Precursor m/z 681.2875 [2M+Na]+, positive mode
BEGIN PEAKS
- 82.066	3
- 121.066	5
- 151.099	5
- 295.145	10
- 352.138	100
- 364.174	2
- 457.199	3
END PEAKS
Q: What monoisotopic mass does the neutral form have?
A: 329.1488
Q: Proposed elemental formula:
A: C16H19N5O3
Q: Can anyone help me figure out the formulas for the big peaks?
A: 352.138 C16H19N5NaO3+; 151.099 C7H11N4+; 121.066 C8H9O+
Q: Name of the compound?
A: N-{1-[(4-methoxyphenyl)methyl]-2-oxopyrrolidin-3-yl}-2-methyl-2H-1,2,3-triazole-4-carboxamide
Q: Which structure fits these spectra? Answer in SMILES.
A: COc1ccc(CN2CCC(NC(=O)c3cnn(C)n3)C2=O)cc1
Q: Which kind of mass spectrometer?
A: Bruker timsTOF Pro 2
Q: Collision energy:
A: 60 eV
Q: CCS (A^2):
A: 260.1
